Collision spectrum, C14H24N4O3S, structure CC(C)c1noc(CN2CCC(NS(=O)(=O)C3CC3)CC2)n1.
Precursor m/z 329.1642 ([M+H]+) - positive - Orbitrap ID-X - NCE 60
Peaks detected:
44.0493   1.000 = C2H6N+
111.0912   0.168 = C6H11N2+
96.0803   0.142 = C6H10N+
70.0647   0.132 = C4H8N+
217.1004   0.124 = C9H17N2O2S+
174.0580   0.119 = C7H12NO2S+
58.0648   0.076 = C3H8N+
84.0803   0.037 = C5H10N+
